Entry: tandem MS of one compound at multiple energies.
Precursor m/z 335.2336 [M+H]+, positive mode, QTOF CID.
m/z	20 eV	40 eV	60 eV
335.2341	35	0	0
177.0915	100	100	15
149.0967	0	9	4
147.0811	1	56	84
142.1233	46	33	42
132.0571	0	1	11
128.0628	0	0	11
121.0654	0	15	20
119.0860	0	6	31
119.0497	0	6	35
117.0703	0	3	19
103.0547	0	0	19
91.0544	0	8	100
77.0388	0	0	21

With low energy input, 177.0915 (C11H13O2+) is the prominent product ion; with high energy input, 91.0544 (C7H7+) is.
Top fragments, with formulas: 177.0915 C11H13O2+, 147.0811 C10H11O+, 142.1233 C8H16NO+, 132.0571 C9H8O+, 128.0628 C10H8+, 121.0654 C8H9O+, 119.0860 C9H11+, 119.0497 C8H7O+
MolecularFormula: C19H30N2O3
Molecular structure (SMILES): COc1cc2c(cc1CNCC1CCN(CCO)CC1)OC(C)C2
